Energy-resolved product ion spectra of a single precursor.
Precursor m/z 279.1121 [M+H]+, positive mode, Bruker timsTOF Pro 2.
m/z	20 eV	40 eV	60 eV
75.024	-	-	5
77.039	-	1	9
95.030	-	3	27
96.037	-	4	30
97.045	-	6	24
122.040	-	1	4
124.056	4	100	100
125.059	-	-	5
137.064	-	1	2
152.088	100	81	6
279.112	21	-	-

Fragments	124.056 C7H7FN+, 97.045 C6H6F+, 96.037 C6H5F+, 95.030 C6H4F+
Formula	C12H14F4N2O
Smiles	C(F)(F)(F)CNC(=O)CN(CC)c1cccc(F)c1
